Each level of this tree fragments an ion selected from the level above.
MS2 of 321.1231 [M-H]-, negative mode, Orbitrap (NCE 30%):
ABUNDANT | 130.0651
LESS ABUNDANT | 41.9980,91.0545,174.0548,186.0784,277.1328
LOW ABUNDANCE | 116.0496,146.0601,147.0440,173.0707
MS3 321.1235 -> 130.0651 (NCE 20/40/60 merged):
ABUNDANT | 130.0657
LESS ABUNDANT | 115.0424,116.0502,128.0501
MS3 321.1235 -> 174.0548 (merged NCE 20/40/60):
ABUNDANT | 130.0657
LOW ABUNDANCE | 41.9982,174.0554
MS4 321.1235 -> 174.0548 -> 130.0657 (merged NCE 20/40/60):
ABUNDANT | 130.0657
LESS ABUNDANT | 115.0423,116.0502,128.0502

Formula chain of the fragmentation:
C19H17N2O3- -(C9H9NO)-> C10H8NO2- -(CO2)-> C9H8N-
1. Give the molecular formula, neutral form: C19H18N2O3
2. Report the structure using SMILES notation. Cn1c(C(=O)NC(Cc2ccccc2)C(=O)O)cc2ccccc21
3. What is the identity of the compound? EiM08-36801
